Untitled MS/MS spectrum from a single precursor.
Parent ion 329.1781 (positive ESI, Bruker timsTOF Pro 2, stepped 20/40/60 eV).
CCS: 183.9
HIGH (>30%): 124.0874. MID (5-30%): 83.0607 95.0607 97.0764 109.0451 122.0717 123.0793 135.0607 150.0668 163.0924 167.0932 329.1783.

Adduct [M+H]+ -> M = 329.1781 - 1.0073 = 328.1708 Da
Candidates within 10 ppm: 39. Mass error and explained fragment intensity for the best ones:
C15H22F2N4O2 -0.8 ppm, 100%
C18H21FN4O +2.7 ppm, 100%
C10H20N10O3 -3.5 ppm, 92%
C11H18F2N10 +7.4 ppm, 86%
C15H25FN4OS -7.6 ppm, 100%
Equally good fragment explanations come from C18H21FN4O and C15H22F2N4O2. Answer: C18H21FN4O, with +2.7 ppm error and RDBE 10.
Peak-by-peak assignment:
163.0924 C11H12F+, loss of C7H10N4O
150.0668 C7H8N3O+, loss of C11H14FN
135.0607 C9H8F+, loss of C9H14N4O
124.0874 C6H10N3+, loss of C12H12FNO
122.0717 C6H8N3+, loss of C12H14FNO
97.0764 C5H9N2+, loss of C13H13FN2O
95.0607 C5H7N2+, loss of C13H15FN2O
Which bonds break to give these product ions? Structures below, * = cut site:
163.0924 *C1c2cccc(F)c2CCC1C
150.0668 *C(=O)NCc1ccnc(C)n1
124.0874 *NCc1ccnc(C)n1
122.0717 *NCc1ccnc(C)n1
We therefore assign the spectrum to c1(CNC(=O)NC2c3cccc(F)c3CCC2C)ccnc(C)n1, a compound of formula C18H21FN4O.
